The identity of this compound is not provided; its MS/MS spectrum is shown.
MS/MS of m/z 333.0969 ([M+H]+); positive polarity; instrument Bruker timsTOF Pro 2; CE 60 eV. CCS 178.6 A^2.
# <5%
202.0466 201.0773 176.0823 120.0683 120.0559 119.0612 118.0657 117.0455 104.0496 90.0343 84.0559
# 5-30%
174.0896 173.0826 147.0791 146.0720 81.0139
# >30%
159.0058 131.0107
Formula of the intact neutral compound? C16H11F3N4O. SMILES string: Cc1nncn1-c1cccc(NC(=O)c2cc(F)c(F)cc2F)c1. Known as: 2,4,5-trifluoro-N-[3-(3-methyl-4H-1,2,4-triazol-4-yl)phenyl]benzamide.
